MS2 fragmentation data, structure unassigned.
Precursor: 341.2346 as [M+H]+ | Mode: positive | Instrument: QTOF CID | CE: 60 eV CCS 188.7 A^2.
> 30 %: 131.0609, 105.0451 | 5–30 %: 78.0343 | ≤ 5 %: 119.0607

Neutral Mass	340.2263
Precursor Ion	C20H29N4O+
Fragments	131.0609 C8H7N2+; 105.0451 C6H5N2+; 78.0343 C5H4N+
Formula	C20H28N4O
Rdbe	9
Groups	amide, tertiary amine, pyridine, piperidine, imidazole
Smiles	O=C(CC1CCCC1)NC1CCN(Cc2cn3ccccc3n2)CC1
Name	2-cyclopentyl-N-[1-({imidazo[1,2-a]pyridin-2-yl}methyl)piperidin-4-yl]acetamide
